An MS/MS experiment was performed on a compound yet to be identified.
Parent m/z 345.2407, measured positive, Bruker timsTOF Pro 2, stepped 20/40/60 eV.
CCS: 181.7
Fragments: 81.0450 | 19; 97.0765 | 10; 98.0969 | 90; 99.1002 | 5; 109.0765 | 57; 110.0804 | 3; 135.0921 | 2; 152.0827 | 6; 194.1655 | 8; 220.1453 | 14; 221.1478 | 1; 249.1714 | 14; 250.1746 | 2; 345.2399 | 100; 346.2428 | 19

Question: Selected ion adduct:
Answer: [M+H]+
Question: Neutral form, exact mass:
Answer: 344.2325
Question: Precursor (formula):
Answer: C18H29N6O+
Question: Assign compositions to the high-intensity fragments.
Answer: 109.0765 C6H9N2+, 98.0969 C6H12N+, 81.0450 C4H5N2+
Question: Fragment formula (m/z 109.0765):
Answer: C6H9N2+
Question: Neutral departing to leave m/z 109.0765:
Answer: C12H20N4O
Question: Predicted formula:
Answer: C18H28N6O
Question: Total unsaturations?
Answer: 8
Question: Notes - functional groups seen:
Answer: urea; pyrazole
Question: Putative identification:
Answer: 2-(3,5-dimethyl-1H-pyrazol-4-yl)-N-[(1-ethyl-1H-pyrazol-4-yl)methyl]azepane-1-carboxamide
Question: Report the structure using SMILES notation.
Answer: CCn1cc(CNC(=O)N2CCCCCC2c2c(C)n[nH]c2C)cn1
